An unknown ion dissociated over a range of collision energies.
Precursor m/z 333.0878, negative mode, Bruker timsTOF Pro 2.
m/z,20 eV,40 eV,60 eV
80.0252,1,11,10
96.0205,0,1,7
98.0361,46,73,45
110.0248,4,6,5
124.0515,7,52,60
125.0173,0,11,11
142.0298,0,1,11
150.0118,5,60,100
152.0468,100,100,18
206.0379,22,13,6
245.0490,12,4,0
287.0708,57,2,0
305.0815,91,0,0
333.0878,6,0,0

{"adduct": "[M-H]-", "fragments": "245.0490 C13H10ClN2O-; 206.0379 C11H9ClNO-; 150.0118 C8H5ClN-; 142.0298 C9H4NO-; 125.0173 C7H6Cl-", "formula": "C14H15ClN6O2", "smiles": "CC(NC(=O)Cn1cnnn1)C(=O)N1Cc2ccc(Cl)cc2C1"}
